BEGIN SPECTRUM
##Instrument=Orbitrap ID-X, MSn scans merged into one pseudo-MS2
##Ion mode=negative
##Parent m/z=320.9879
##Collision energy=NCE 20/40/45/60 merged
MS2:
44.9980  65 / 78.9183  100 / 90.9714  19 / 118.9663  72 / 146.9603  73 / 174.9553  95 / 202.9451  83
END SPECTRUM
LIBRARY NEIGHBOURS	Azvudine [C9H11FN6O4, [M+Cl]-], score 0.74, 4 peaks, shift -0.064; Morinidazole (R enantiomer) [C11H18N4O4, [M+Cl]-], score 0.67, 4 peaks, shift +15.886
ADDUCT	[M-H]-
FORMULA	C13H11BrN2O3
GROUPS	amide; benzene ring; furan; aryl bromide
SMILES	O=C(Cc1ccccc1)NNC(=O)c1ccc(Br)o1
